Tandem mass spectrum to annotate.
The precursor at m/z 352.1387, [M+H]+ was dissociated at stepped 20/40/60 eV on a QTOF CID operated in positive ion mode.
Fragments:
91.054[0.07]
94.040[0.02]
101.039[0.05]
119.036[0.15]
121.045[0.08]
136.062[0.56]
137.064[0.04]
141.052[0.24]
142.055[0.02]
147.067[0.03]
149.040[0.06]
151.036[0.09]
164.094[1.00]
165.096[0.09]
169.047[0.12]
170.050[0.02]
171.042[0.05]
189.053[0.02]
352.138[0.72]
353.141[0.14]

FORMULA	C16H16F3N5O
GROUPS	alcohol, aniline nitrogen, benzene ring, imidazole, pyrimidine, trifluoromethyl
NAME	2-[(9-ethyl-9H-purin-6-yl)amino]-2-[3-(trifluoromethyl)phenyl]ethan-1-ol
SMILES	CCn1cnc2c(NC(CO)c3cccc(C(F)(F)F)c3)ncnc21
